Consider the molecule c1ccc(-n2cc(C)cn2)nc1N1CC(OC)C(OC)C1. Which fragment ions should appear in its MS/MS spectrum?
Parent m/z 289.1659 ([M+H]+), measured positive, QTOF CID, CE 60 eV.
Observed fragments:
**ABUNDANT, over 30%** 89.039, 116.050, 131.061, 132.068, 142.053, 143.058
**LESS ABUNDANT, 5 to 30%** 106.054, 154.066
